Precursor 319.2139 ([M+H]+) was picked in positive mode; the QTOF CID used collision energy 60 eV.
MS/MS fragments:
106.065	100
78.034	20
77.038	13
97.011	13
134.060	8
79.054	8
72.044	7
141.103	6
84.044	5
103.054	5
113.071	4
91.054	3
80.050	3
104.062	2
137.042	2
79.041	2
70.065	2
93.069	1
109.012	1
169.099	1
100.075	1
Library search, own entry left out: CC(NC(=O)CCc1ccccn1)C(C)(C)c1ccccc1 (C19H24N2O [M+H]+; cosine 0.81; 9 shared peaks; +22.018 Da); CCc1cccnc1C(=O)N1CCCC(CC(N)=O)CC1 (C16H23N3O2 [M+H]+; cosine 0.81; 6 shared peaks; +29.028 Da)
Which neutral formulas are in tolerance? C14H27FN4O3 (-0.3 ppm), C15H31N2O3P (-1.9 ppm), C17H26N4O2 (+3.3 ppm), C17H34OS2 (+4.8 ppm), C12H26F4N4O (+7.4 ppm); 14 CHNOPSFCl formulas within 10 ppm
Predicted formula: C17H26N4O2
Substructures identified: amide, urea, pyridine, piperazine
Proposed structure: CCN(CC)C(=O)N1CCN(C(=O)C(C)c2cccnc2)CC1
Record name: N,N-diethyl-4-[2-(pyridin-3-yl)propanoyl]piperazine-1-carboxamide
